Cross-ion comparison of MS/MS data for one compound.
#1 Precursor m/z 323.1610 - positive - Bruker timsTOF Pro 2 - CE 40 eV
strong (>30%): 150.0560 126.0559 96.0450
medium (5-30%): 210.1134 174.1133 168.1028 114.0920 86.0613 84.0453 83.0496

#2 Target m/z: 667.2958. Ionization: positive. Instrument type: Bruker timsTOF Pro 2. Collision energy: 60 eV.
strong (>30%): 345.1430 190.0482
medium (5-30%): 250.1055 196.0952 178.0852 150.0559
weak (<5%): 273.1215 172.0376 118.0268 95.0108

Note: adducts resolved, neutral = 322.1537 from 323.1610 as [M+H]+; 322.1533 from 667.2958 as [2M+Na]+.
{"formula": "C16H22N2O5", "fragments": "from the [2M+Na]+ precursor, 345.1430 C16H22N2NaO5+, 250.1055 C11H17NNaO4+, 190.0482 C8H9NNaO3+, 178.0852 C10H12NO2+, 150.0559 C8H8NO2+", "name": "3-[N-(oxan-4-yl)-3-(2-oxo-1,2-dihydropyridin-1-yl)propanamido]propanoic acid", "smiles": "OC(=O)CCN(C(=O)CCn1ccccc1=O)C1CCOCC1"}
